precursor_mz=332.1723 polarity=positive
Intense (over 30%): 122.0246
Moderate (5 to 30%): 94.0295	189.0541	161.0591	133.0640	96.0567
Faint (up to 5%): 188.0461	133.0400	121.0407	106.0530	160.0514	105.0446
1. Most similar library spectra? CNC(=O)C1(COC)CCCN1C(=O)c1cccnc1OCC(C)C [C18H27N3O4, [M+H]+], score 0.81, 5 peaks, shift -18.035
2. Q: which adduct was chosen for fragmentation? [M+H]+
3. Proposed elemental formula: C16H21N5O3
4. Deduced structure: CC(C)Oc1ccc(C(=O)Nc2cnn(CC(=O)N(C)C)c2)cn1
5. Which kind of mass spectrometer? Bruker timsTOF Pro 2
6. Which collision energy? 60 eV
7. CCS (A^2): 192.4
